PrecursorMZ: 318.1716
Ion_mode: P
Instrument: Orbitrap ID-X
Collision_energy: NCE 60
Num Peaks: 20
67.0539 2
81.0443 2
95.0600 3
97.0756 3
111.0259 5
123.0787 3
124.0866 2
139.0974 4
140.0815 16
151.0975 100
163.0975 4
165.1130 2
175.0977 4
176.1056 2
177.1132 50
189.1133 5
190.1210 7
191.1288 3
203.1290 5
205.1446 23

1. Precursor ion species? [M+H]+
2. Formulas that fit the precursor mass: C16H20FN5O (-2.7 ppm), C11H23N7O2S (+2.9 ppm), C18H24ClN3 (-4.9 ppm); 13 CHNOPSFCl formulas within 5 ppm
3. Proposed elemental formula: C16H20FN5O
4. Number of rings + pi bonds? 9
5. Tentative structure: CN(C)c1ccnc(N2CCC(COc3ccc(F)cn3)C2)n1
